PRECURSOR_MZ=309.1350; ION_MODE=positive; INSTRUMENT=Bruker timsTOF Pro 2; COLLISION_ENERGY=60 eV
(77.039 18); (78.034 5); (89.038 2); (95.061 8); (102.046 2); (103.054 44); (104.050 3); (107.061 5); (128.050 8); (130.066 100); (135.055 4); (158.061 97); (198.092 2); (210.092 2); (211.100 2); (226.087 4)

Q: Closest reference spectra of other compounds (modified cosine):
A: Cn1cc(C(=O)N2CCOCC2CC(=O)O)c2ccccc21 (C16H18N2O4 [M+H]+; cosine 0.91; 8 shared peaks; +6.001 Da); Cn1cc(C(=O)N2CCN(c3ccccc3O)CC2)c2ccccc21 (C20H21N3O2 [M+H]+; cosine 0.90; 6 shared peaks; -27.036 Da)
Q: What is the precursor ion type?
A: [M+H]+
Q: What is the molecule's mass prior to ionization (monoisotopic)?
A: 308.1273
Q: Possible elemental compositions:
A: C9H18ClFN8O (+0.4 ppm), C17H16N4O2 (+1.3 ppm), C15H21N2O3P (-4.1 ppm), C9H20F4N4OS (-5.4 ppm), C9H21ClN8S (-6.9 ppm); 35 CHNOPSFCl formulas within 10 ppm
Q: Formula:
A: C17H16N4O2
Q: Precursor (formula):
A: C17H17N4O2+
Q: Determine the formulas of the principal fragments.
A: 158.061 C10H8NO+, 130.066 C9H8N+, 77.039 C6H5+
Q: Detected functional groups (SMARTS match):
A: amide; benzene ring; pyridine; indole
Q: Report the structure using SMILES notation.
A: Cc1[nH]c2ccccc2c1C(=O)NCC(=O)Nc1ccccn1
